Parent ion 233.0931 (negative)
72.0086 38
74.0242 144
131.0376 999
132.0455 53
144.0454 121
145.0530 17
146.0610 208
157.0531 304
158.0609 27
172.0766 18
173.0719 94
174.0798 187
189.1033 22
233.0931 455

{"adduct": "[M-H]-", "neutral_mass": "234.1004", "formula": "C12H14N2O3", "precursor_ion": "C12H13N2O3-", "fragments": "157.0531 C10H7NO-; 146.0610 C9H8NO-; 131.0376 C8H5NO-", "class": "Organoheterocyclic compounds > Indoles and derivatives", "name": "5-Methoxy-dl-tryptophan", "smiles": "COc1ccc2[nH]cc(CC(N)C(=O)O)c2c1", "reported_from": "Solanum lycopersicum", "instrument": "Orbitrap ID-X, MSn scans merged into one pseudo-MS2", "collision_energy": "NCE 20/30/40/60 merged"}
